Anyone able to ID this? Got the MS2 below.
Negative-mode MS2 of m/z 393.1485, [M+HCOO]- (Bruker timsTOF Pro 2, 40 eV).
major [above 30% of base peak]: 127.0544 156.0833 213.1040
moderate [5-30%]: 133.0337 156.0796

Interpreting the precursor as [M+HCOO]- gives M = 393.1485 - 44.9982, i.e. 348.1503 Da.
66 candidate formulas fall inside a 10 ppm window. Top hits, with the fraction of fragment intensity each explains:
C16H26F2N2S2 -0.7 ppm, 100%
C19H17FN6 +1.2 ppm, 100%
C18H24N2O3S -1.3 ppm, 100%
C11H18F6N6 +1.7 ppm, 100%
C16H18F2N6O -2.1 ppm, 100%
Fragments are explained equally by C18H24N2O3S and C19H17FN6; identified formula C18H24N2O3S (-1.3 ppm, RDBE 8).
Product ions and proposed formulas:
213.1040 C13H13N2O-, loss of C6H12O4S
156.0833 C11H10N-, loss of C8H15NO5S
133.0337 C5H9O2S-, loss of C14H16N2O3
Verdict: 3-[1-(ethanesulfonyl)propan-2-yl]-3-methyl-1-[(naphthalen-1-yl)methyl]urea, formula C18H24N2O3S, SMILES CCS(=O)(=O)CC(C)N(C)C(=O)NCc1cccc2ccccc12.
